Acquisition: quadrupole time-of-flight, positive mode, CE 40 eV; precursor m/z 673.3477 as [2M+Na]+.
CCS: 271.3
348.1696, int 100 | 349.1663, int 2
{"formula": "C19H23N3O2"}
